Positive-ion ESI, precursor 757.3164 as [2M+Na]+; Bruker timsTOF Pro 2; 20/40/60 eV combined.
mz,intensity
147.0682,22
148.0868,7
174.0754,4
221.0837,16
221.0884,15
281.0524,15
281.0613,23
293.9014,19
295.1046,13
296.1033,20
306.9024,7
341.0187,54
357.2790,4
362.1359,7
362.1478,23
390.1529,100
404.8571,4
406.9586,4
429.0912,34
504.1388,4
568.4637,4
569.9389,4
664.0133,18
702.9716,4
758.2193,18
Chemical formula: C19H21N5O3
Can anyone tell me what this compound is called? 4-methoxy-N-[2-methyl-5-(1H-1,2,3,4-tetrazol-1-yl)phenyl]-2-(propan-2-yloxy)benzamide
Give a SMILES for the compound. COc1ccc(C(=O)Nc2cc(-n3cnnn3)ccc2C)c(OC(C)C)c1
